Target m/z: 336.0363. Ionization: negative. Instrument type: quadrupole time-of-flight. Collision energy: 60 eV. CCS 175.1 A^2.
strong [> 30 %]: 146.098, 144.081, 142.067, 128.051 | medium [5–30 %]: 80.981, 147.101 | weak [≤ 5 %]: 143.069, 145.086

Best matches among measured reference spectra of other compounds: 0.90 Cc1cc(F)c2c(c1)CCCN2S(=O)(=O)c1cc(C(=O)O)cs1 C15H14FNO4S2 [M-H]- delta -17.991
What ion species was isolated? [M-H]-
Monoisotopic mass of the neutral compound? 337.0442
Possible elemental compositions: C9H16N5O3PS2 (+1.1 ppm), C15H15NO4S2 (-2.0 ppm), C12H10F3NO7 (+7.8 ppm); 98 CHNOPSFCl formulas within 10 ppm
Identify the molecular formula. C15H15NO4S2
Exercise: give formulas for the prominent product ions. 146.098 C10H12N-, 144.081 C10H10N-, 128.051 C9H6N-, 80.981 C4HS-
Structural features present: carboxylic acid; aniline nitrogen; sulfonamide; benzene ring; thiophene
SMILES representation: CC1CCN(S(=O)(=O)c2cc(C(=O)O)cs2)c2ccccc21
